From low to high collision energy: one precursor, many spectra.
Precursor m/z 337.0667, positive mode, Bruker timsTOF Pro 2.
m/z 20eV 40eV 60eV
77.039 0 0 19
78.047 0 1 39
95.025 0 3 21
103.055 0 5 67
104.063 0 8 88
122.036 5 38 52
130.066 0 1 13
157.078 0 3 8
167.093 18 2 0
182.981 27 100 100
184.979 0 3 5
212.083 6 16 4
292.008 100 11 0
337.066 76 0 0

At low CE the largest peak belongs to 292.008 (C12H11BrN3O+); by high CE, 182.981 (C8H8Br+) is largest.
1. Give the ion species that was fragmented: [M+H]+
2. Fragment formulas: 292.008 C12H11BrN3O+, 212.083 C12H10N3O+, 182.981 C8H8Br+, 167.093 C7H11N4O+, 122.036 C5H4N3O+, 104.063 C8H8+, 103.055 C8H7+, 95.025 C4H3N2O+
3. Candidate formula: C14H17BrN4O
4. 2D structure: c1(C(=O)N(C)C)cn[nH]c1NCc1cccc(C)c1Br
